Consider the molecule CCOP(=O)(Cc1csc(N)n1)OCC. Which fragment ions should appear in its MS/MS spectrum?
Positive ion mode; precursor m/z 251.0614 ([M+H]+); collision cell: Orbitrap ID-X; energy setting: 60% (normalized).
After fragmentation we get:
>30%: 113.0165 [C4H5N2S+]
5-30%: 115.0321 [C4H7N2S+] 176.9884 [C4H6N2O2PS+] 194.9989 [C4H8N2O3PS+]
<5%: 70.9946 86.0055 [C3H4NS+]
